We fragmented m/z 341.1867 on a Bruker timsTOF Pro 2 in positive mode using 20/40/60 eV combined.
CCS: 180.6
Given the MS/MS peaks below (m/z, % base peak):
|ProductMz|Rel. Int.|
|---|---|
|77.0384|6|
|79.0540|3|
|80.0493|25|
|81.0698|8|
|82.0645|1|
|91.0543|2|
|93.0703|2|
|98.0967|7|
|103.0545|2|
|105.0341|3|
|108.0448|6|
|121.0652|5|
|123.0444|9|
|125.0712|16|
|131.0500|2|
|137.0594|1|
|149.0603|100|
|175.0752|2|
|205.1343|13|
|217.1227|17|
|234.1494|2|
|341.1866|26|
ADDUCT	[M+H]+
NEUTRAL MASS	340.1787
PRECURSOR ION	C20H25N2O3+
FRAGMENTS	217.1227 C14H17O2+, 149.0603 C9H9O2+, 80.0493 C5H6N+
DIAGNOSTIC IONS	77.0384 = phenyl
FORMULA	C20H24N2O3
RDBE	10
GROUPS	amide; benzene ring
SMILES	O=C(Cc1ccc[nH]1)NCC1(c2ccc3c(c2)OCCO3)CCCC1
